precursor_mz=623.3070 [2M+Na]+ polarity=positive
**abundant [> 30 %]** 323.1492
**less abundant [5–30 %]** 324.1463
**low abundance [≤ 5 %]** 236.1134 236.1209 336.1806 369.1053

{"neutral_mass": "300.1586", "formula": "C16H20N4O2", "instrument": "Bruker timsTOF Pro 2", "collision_energy": "40 eV", "ccs": "249.0"}
